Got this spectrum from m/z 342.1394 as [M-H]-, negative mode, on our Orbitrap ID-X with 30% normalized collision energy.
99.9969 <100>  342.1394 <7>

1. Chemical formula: C17H21N5OS
2. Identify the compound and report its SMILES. CCN1CCN(C(c2ccccc2)c2sc3ncnn3c2O)CC1
